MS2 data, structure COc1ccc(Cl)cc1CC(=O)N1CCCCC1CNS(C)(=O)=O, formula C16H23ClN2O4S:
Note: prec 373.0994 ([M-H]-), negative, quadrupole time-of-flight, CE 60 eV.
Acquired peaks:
mass/charge    Intensity %
191.0864       100
91.9818        63
78.9864        50
93.9976        24
64.9709        23
165.9833       13
63.9630        10
189.0707       5
